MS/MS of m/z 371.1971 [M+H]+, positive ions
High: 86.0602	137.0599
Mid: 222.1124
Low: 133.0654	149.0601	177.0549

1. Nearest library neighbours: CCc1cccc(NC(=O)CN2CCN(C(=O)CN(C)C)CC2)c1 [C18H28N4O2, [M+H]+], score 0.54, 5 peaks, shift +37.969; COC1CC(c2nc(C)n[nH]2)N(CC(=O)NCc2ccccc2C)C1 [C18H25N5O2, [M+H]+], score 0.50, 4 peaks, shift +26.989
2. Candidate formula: C21H26N2O4
3. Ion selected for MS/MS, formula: C21H27N2O4+
4. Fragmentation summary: 222.1124 C12H16NO3+, 137.0599 C8H9O2+, 86.0602 C4H8NO+
5. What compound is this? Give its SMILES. CCNC(=O)COc1ccc(CNC2c3ccccc3CC2O)cc1OC
6. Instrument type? Bruker timsTOF Pro 2
7. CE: 40 eV
8. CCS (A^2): 187.9
